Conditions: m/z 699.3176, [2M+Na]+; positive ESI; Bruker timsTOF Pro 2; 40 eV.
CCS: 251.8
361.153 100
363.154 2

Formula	C20H22N2O3
